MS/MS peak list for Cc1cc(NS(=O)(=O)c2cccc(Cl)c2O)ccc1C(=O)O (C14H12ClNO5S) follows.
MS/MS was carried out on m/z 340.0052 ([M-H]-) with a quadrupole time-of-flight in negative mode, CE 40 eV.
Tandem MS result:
Mass,Int.
104.050,5
105.059,4
106.067,10
125.988,62
126.996,35
141.983,100
148.040,3
189.950,6
190.958,35
296.016,6
340.006,7
CCS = 172.5
